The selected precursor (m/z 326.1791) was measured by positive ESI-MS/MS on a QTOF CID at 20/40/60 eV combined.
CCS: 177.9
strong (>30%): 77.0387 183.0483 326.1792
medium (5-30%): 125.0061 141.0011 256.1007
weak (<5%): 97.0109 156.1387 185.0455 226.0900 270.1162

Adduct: [M+H]+
Formula: C17H27NO3S
Fragments: 256.1007 C12H18NO3S+; 183.0483 C9H11O2S+; 141.0011 C6H5O2S+; 125.0061 C6H5OS+; 77.0387 C6H5+
Groups: sulfone; tertiary amine; benzene ring; morpholine
Smiles: CC(C)(C)C1CN(CCCS(=O)(=O)c2ccccc2)CCO1
Name: 4-[3-(benzenesulfonyl)propyl]-2-tert-butylmorpholine
